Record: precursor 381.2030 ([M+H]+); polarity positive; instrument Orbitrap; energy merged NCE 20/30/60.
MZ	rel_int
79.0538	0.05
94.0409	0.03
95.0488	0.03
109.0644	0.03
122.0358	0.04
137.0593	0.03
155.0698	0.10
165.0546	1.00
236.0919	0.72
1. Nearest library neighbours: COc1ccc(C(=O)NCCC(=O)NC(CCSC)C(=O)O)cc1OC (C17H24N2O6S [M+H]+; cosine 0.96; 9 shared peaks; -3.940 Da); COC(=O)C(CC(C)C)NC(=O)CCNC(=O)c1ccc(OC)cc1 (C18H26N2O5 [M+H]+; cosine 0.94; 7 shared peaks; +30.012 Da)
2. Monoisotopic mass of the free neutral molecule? 380.1947
3. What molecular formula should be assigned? C19H28N2O6
4. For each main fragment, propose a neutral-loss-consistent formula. 236.0919 C12H14NO4+, 165.0546 C9H9O3+, 155.0698 C8H11O3+, 137.0593 C8H9O2+, 122.0358 C7H6O2+, 109.0644 C7H9O+, 95.0488 C6H7O+, 79.0538 C6H7+
5. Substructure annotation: ester, amide, methoxy, benzene ring
6. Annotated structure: COC(=O)C(CC(C)C)NC(=O)CCNC(=O)c1ccc(OC)c(OC)c1
7. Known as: methyl N-)(3,4-dimethoxyphenyl)carbonyl(-beta-alanylleucinate
